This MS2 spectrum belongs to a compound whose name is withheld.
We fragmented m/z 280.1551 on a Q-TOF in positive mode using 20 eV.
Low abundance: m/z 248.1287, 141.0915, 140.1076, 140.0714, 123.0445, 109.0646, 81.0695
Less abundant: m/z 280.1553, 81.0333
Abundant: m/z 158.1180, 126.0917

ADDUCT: [M+H]+
FORMULA: C15H21NO4
SMILES: COC(=O)C1CCCC(NC(=O)CCc2ccco2)C1
